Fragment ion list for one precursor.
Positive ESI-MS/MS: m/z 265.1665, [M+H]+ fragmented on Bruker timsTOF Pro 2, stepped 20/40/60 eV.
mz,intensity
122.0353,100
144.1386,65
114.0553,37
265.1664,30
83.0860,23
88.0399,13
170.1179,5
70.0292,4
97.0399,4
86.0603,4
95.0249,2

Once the [M+H]+ adduct is accounted for, M = 265.1665 - 1.0073 = 264.1592 Da.
The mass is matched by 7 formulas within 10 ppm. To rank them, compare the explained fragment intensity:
C13H20N4O2 +2.3 ppm, 100%
C11H25N2O3P -4.0 ppm, 99%
C12H25ClN2O2 -4.7 ppm, 80%
C8H21ClN8 +5.5 ppm, 77%
C10H21FN4O3 -2.1 ppm, 59%
Result: C13H20N4O2 (+2.3 ppm, RDBE 6). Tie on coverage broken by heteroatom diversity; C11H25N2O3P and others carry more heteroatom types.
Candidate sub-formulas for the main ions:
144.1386 C8H18NO+, loss of C5H3N3O
122.0353 C5H4N3O+, loss of C8H17NO
114.0553 C5H8NO2+, loss of C8H13N3
88.0399 C3H6NO2+, loss of C10H15N3
83.0860 C6H11+, loss of C7H10N4O2
For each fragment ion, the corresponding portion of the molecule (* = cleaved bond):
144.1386 *N1CCOCC1CC(C)C
122.0353 *C(=O)Nc1ccnnc1
114.0553 *C(=O)N1CCOCC1*
83.0860 *CC(*)CC(C)C
Identity: 3-(2-methylpropyl)-N-(pyridazin-4-yl)morpholine-4-carboxamide, C13H20N4O2, structure N1(C(=O)Nc2ccnnc2)CCOCC1CC(C)C.
